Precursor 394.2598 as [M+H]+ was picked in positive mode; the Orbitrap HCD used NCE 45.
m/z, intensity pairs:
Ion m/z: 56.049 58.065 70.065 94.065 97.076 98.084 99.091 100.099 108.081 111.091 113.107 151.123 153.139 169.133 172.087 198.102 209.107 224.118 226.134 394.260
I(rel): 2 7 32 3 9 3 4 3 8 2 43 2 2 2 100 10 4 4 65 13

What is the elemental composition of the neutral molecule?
C23H31N5O
In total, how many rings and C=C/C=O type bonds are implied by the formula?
11
Can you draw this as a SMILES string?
CN1CCN(CC#CCOC2CCN(c3nc4c(cc3C#N)CCC4)CC2)CC1
